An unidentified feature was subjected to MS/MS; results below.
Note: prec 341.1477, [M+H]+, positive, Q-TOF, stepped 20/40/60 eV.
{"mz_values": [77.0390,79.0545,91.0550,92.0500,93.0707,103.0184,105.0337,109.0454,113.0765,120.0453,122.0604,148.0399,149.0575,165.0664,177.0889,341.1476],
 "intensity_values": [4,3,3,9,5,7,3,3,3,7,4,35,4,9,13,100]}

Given [M+H]+, one obtains M = 341.1477 - 1.0073 = 340.1404 Da.
Accurate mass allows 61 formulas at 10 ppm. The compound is C17H19F3N2O2 (+1.6 ppm, 8 rings plus double bonds).
Observed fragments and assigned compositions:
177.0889 C9H12F3+, loss of C8H8N2O2
165.0664 C8H9N2O2+, loss of C9H11F3
149.0575 C7H8F3+, loss of C10H12N2O2
148.0399 C8H6NO2+, loss of C9H14F3N
122.0604 C7H8NO+, loss of C10H12F3NO
103.0184 C7H3O+, loss of C10H17F3N2O
92.0500 C6H6N+, loss of C11H14F3NO2
These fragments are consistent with 3-[3-(2,2,2-trifluoroethyl)-8-azabicyclo[3.2.1]octane-8-carbonyl]benzamide, C17H19F3N2O2 (c1ccc(C(=O)N2C3CCC2CC(CC(F)(F)F)C3)cc1C(N)=O).
